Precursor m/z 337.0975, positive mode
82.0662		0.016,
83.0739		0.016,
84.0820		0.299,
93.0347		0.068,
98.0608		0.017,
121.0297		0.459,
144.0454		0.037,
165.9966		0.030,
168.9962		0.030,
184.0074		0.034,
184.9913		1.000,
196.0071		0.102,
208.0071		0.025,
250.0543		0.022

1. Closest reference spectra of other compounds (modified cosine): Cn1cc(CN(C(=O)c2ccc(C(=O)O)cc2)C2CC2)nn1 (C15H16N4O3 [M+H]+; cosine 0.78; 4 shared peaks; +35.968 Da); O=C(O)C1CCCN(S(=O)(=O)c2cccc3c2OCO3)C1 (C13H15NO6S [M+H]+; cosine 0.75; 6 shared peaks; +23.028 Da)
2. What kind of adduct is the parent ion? [M+H]+
3. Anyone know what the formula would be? C14H16N4O4S
4. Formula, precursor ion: C14H17N4O4S+
5. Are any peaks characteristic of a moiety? 84.0820 = tetrahydropyridinium (piperidine type)
6. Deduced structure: O=C(O)c1ccccc1S(=O)(=O)N1CCCC(n2ccnn2)C1
7. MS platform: Bruker timsTOF Pro 2
8. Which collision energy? 40 eV
9. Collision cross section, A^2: 169.9
